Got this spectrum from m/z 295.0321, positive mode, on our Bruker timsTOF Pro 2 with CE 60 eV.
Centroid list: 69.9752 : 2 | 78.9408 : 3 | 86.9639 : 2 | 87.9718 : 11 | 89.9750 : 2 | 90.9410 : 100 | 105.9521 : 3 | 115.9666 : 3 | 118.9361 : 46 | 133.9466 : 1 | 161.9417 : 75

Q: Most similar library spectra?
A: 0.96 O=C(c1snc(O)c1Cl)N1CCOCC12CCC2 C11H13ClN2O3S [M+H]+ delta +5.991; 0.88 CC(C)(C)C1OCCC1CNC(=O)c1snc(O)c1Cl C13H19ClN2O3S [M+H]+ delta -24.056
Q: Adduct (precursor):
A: [M+H]+
Q: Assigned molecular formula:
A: C10H12ClFN2O3S
Q: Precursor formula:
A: C10H13ClFN2O3S+
Q: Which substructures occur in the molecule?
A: amide, morpholine, aryl chloride
Q: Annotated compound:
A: 4-chloro-5-[2-(2-fluoroethyl)morpholine-4-carbonyl]-1,2-thiazol-3-ol
Q: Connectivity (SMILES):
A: O=C(c1snc(O)c1Cl)N1CCOC(CCF)C1
